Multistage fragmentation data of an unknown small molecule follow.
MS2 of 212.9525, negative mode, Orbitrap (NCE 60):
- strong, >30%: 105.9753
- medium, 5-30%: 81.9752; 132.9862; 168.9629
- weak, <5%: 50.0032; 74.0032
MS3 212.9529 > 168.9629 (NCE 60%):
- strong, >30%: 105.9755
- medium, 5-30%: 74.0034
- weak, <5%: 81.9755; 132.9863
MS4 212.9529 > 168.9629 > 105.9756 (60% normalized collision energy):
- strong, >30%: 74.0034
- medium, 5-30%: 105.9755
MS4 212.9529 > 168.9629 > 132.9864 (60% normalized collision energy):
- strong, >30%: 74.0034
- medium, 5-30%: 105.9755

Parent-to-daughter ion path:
C7H2ClN2O2S- -(CO2)-> C6H2ClN2S- -(ClH)-> C6HN2S-
- Which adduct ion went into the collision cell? [M-H]-
- Molecular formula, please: C7H3ClN2O2S
- SMILES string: n1cnc2sc(C(=O)O)cc2c1Cl
- Proposed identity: 4-CHLOROTHIENO[2,3-D]PYRIMIDINE-6-CARBOXYLIC ACID
